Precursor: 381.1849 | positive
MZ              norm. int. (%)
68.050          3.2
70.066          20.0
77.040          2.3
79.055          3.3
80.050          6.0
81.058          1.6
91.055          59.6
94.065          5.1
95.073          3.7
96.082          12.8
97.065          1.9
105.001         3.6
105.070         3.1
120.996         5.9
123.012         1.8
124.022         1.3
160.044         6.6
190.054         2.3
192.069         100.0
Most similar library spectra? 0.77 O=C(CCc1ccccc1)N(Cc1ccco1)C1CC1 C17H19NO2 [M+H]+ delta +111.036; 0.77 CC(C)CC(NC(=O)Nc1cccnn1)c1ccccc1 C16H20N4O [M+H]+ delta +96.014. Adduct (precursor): [M+H]+. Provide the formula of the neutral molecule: C19H28N2O4S. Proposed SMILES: CCC(CCc1ccccc1)NC(=O)N1CC2C(OC)CS(=O)(=O)C2C1. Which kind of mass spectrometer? Bruker timsTOF Pro 2. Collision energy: 60 eV. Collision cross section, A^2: 184.7.
